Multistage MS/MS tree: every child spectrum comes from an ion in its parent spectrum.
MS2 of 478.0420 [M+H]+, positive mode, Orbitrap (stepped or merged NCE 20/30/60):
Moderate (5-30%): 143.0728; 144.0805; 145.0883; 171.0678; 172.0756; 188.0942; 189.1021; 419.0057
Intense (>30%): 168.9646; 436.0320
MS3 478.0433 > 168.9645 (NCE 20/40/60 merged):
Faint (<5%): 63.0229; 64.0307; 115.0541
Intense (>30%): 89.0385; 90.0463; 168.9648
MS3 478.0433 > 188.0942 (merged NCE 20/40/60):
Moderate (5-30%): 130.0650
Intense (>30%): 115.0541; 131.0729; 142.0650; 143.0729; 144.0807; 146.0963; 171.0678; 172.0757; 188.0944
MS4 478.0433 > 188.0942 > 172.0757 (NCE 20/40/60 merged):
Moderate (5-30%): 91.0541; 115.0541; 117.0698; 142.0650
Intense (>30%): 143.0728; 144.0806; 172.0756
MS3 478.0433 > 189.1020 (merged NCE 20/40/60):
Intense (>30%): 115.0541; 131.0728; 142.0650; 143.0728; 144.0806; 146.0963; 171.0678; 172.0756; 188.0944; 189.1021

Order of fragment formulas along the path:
C20H21BrN3O4S+ -(C13H15N3O4S)-> C7H6Br+
C20H21BrN3O4S+ -(C9H9BrNO3S)-> C11H12N2O+ -(H2N)-> C11H10NO+
C20H21BrN3O4S+ -(C9H8BrNO3S)-> C11H13N2O+
FORMULA: C20H20BrN3O4S
NAME: N-[4-(3-{[(4-BROMOPHENYL)METHYL]SULFAMOYL}-4-METHYLPHENYL)-3-METHYL-1,2-OXAZOL-5-YL]ACETAMIDE
SMILES: CC(=O)Nc1onc(C)c1-c1ccc(C)c(S(=O)(=O)NCc2ccc(Br)cc2)c1
